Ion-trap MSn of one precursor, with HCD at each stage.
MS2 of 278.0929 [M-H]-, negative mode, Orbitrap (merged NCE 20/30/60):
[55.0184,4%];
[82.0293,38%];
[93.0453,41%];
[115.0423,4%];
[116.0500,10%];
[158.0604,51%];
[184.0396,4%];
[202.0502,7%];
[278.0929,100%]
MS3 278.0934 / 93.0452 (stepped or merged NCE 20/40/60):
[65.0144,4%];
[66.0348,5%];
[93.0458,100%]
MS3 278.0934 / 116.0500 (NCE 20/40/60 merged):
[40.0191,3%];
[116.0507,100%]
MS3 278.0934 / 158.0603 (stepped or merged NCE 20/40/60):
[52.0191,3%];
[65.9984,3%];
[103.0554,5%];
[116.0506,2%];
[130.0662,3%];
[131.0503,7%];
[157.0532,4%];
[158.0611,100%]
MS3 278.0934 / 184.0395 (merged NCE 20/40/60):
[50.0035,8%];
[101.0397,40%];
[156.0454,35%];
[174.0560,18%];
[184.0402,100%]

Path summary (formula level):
C16H12N3O2-, minus C11H7NO2 gives C5H5N2-
C16H12N3O2-, minus C8H6N2O2 gives C8H6N-
C16H12N3O2-, minus C6H4N2O gives C10H8NO-
C16H12N3O2-, minus C5H6N2 gives C11H6NO2-
Q: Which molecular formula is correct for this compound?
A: C16H13N3O2
Q: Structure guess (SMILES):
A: Cc1onc(-c2ccccc2)c1C(=O)Nc1ccncc1
